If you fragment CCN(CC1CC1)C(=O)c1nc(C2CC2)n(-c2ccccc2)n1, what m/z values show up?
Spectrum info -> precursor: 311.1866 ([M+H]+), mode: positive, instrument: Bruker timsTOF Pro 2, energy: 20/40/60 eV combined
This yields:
│ ProductMz │ relative abundance % │ ion │
│ 77.0391 │ 6 │ C6H5+ │
│ 89.0390 │ 4 │  │
│ 90.0349 │ 4 │ C6H4N+ │
│ 117.0454 │ 19 │  │
│ 145.0402 │ 2 │  │
│ 211.0988 │ 12 │ C12H11N4+ │
│ 212.0833 │ 78 │ C12H10N3O+ │
│ 230.0933 │ 3 │  │
│ 239.1303 │ 4 │ C14H15N4+ │
│ 257.1411 │ 100 │ C14H17N4O+ │
│ 311.1868 │ 43 │ C18H23N4O+ │
